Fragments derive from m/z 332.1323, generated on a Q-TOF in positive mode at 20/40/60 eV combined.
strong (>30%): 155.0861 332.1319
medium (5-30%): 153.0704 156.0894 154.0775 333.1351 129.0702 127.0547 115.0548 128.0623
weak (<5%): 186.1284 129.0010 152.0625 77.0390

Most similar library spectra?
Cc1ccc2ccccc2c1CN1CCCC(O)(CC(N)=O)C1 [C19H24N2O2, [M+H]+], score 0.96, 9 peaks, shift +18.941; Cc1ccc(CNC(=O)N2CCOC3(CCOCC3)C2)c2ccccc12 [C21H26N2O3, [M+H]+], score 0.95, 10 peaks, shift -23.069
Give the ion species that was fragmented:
[M+H]+
Candidate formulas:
C11H27ClN3O2PS (0.0 ppm), C18H21NO3S (+2.4 ppm), C9H26N5O2PS2 (-4.6 ppm), C14H21NO8 (-5.1 ppm), C10H26ClN5OS2 (-5.2 ppm); 54 CHNOPSFCl formulas within 10 ppm
Top-ranked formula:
C18H21NO3S
Inferred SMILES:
CN(CCc1cccc2ccccc12)C(=O)C1CCS(=O)(=O)C1
